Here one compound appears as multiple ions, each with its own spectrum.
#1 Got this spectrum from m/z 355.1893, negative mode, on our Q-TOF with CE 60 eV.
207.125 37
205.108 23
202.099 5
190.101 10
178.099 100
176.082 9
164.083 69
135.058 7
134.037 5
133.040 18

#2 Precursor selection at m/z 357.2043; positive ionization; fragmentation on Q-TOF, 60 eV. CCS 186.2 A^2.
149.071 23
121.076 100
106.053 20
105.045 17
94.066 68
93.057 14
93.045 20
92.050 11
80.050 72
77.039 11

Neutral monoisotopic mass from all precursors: 356.1966 from 355.1893 as [M-H]-; 356.1970 from 357.2043 as [M+H]+.
Question: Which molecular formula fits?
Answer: C18H24N6O2
Question: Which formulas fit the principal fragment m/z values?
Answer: from the [M+H]+ precursor, 149.071 C8H9N2O+; 121.076 C7H9N2+; 106.053 C6H6N2+; 93.045 C5H5N2+; 80.050 C5H6N+
Question: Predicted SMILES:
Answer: CN(C)c1nc(O)cc(C2CCN(C(=O)c3cn(C)nc3C3CC3)C2)n1
